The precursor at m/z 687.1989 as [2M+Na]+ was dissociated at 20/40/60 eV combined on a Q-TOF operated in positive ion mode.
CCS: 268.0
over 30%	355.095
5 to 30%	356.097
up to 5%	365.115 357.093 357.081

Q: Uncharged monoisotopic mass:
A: 332.1055
Q: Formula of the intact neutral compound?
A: C14H16N6O2S
Q: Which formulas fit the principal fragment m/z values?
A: 355.095 C14H16N6NaO2S+
